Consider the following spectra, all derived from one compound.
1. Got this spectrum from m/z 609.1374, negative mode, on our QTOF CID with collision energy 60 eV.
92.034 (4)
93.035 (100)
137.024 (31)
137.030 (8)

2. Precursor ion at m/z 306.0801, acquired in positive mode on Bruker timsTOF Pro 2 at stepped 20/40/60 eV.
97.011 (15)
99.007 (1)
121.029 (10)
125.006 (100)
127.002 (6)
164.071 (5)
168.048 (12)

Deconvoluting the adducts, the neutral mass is 305.0723 from 609.1374 as [2M-H]-, 305.0728 from 306.0801 as [M+H]+.
Question: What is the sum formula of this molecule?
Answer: C15H15NO4S
Question: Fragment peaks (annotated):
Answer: from the [M+H]+ precursor, 168.048 C8H10NOS+, 164.071 C9H10NO2+, 125.006 C6H5OS+, 121.029 C7H5O2+, 97.011 C5H5S+
Question: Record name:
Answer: 4-{2-[(4-methylthiophen-3-yl)formamido]ethoxy}benzoic acid
Question: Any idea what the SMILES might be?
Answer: Cc1cscc1C(=O)NCCOc1ccc(C(=O)O)cc1
